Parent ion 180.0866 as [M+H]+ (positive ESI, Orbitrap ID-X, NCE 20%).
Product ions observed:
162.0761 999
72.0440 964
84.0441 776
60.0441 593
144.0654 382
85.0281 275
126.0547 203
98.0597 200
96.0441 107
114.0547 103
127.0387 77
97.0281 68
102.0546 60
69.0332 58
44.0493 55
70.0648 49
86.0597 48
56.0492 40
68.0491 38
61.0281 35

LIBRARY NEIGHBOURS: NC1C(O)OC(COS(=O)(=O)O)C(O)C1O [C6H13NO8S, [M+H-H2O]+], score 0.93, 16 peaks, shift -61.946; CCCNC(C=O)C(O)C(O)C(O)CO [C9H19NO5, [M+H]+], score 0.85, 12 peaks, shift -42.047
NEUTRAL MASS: 179.0794
FORMULA: C6H13NO5
FRAGMENTS: 162.0761 C6H12NO4+; 84.0441 C4H6NO+; 72.0440 C3H6NO+
CLASS: Organic oxygen compounds > Organooxygen compounds
SMILES: NC(C(O)C=O)C(O)C(O)CO
NAME: Kanosamine
